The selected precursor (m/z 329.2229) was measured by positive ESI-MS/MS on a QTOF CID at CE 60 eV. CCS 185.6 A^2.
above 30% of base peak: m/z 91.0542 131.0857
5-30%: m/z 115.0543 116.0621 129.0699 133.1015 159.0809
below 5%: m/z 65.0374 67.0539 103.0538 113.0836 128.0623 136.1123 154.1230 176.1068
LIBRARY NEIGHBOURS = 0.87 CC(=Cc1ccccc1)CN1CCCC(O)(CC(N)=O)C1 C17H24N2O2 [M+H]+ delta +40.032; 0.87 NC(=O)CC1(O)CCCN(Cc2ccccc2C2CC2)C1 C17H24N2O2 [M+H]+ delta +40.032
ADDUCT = [M+H]+
FORMULA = C20H28N2O2
PRECURSOR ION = C20H29N2O2+
FRAGMENTS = 159.0809 C11H11O+, 131.0857 C10H11+, 91.0542 C7H7+
GROUPS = amide, alcohol, tertiary amine, benzene ring, pyrrolidine
SMILES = O=C(NC1CCCC1N1CCC(O)C1)c1cccc2c1CCCC2
